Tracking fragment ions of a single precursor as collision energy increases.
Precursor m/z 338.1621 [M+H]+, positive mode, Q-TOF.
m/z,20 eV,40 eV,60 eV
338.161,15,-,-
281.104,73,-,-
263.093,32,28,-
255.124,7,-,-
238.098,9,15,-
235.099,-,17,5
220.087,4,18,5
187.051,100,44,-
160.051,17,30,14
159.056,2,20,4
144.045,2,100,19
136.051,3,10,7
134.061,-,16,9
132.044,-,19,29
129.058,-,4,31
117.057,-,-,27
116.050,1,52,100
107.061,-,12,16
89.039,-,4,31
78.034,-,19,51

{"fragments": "281.104 C15H13N4O2+, 263.093 C15H11N4O+, 238.098 C14H12N3O+, 235.099 C14H11N4+, 160.051 C8H6N3O+, 159.056 C9H7N2O+, 144.045 C9H6NO+, 136.051 C6H6N3O+", "formula": "C18H19N5O2", "smiles": "O=C(NC1CC1)c1ccccc1NCCn1nc2ccccn2c1=O"}
